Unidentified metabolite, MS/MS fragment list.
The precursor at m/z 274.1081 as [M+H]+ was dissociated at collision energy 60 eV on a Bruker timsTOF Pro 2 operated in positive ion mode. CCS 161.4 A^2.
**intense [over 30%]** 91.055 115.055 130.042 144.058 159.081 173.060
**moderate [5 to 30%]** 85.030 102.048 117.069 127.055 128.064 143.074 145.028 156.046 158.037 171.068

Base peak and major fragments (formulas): 144.058 C10H8O+; 115.055 C9H7+; 91.055 C7H7+
Assign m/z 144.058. C10H8O+
Characteristic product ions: 91.055 = benzyl/tropylium
What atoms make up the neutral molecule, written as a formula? C15H15NO4
Which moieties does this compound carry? lactone, amide, benzene ring, furan
What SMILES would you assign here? CCc1ccc2occ(C(=O)NC3COC(=O)C3)c2c1
